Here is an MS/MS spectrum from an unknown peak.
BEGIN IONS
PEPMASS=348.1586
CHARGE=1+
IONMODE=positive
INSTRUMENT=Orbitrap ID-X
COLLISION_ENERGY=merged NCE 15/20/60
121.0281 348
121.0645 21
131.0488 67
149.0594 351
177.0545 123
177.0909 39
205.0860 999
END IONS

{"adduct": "[M+H]+", "formula": "C22H21NO3", "smiles": "C(CC(=O)Nc1cccc2ccccc12)C(=O)c1ccc(OCC)cc1"}
